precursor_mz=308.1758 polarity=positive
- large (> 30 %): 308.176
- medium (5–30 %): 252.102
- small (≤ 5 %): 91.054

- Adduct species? [M+H]+
- Which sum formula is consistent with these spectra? C19H21N3O
- Top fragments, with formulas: 91.054 C7H7+
- Degrees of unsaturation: 11
- Identify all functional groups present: amide, benzene ring, imidazole
- SMILES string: CCCC(=O)Nc1cc(-c2nc3ccc(C)cc3[nH]2)ccc1C
- Name: N-[2-METHYL-5-(6-METHYL-1H-1,3-BENZODIAZOL-2-YL)PHENYL]BUTANAMIDE
- Instrument: Orbitrap ID-X
- Energy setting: 20% (normalized)
